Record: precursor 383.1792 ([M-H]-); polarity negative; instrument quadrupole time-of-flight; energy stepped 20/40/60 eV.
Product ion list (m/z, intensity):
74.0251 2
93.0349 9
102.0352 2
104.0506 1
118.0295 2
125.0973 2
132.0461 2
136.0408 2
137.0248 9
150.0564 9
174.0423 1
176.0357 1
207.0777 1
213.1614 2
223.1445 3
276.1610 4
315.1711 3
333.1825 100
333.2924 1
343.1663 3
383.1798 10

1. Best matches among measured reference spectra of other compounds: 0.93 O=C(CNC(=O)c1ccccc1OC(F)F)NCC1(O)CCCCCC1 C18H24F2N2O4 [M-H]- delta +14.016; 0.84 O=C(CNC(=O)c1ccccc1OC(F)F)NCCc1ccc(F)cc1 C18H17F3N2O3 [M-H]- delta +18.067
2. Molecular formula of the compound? C19H26F2N2O4
3. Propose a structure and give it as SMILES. CC(O)(CNC(=O)CNC(=O)c1ccccc1OC(F)F)C1CCCCC1
